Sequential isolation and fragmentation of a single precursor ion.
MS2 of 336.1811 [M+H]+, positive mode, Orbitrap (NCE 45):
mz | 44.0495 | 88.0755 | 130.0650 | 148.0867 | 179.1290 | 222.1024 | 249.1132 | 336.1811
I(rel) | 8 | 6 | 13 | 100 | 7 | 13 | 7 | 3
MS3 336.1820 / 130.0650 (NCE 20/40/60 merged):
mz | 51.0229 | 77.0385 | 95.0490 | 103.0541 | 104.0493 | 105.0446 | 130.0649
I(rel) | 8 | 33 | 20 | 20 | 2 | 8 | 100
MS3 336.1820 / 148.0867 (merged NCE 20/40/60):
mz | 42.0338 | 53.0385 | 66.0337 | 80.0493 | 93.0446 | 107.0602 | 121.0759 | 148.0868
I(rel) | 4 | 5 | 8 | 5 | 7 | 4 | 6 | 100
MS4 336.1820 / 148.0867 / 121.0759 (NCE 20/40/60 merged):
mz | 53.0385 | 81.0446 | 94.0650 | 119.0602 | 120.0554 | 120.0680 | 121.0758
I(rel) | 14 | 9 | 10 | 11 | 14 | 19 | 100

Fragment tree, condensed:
C19H22N5O+, minus C10H14N4O gives C9H8N+
C19H22N5O+, minus C11H12N2O gives C8H10N3+, minus CHN gives C7H9N2+
- Formula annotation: C19H21N5O
- Any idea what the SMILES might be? Cc1ccc(N2CC(N(C)C(=O)Cc3c[nH]c4ccccc34)C2)nn1
